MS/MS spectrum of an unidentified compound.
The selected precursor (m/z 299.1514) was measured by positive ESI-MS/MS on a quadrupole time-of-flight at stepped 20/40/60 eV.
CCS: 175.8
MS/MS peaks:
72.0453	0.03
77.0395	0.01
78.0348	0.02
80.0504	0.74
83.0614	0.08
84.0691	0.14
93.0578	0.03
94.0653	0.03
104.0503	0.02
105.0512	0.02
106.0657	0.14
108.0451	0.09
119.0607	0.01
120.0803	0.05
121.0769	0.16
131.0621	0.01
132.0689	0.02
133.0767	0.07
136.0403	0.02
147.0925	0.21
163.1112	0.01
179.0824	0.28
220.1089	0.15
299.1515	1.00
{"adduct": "[M+H]+", "formula": "C16H18N4O2", "smiles": "O=C(c1cc(C2CC2)no1)N1CCNC(c2ccncc2)C1"}
